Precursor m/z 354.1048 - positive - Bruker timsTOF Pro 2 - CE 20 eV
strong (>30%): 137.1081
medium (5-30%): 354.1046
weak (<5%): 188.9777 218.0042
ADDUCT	[M+H]+
FORMULA	C16H20ClN3O2S
FRAGMENTS	137.1081 C8H13N2+
SMILES	Cc1ccc(S(=O)(=O)N2CC(C)(C)C2c2nccn2C)cc1Cl
